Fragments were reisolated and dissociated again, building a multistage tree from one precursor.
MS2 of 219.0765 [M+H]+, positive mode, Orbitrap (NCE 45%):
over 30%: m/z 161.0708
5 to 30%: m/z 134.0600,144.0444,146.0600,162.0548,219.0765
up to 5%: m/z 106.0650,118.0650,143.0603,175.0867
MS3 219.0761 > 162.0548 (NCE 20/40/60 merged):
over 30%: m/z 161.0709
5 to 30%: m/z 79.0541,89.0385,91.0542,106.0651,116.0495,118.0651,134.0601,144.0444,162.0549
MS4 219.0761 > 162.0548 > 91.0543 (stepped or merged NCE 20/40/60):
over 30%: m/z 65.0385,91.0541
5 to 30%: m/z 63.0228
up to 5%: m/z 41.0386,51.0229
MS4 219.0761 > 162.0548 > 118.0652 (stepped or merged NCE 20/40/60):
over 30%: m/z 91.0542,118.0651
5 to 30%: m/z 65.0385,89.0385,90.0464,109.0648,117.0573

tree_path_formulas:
C11H11N2O3+ -(C2H3NO)-> C9H8NO2+ -(CO2)-> C8H8N+
Formula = C11H10N2O3
Smiles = Cc1cccc2c(=O)n(CC(=O)O)cnc12
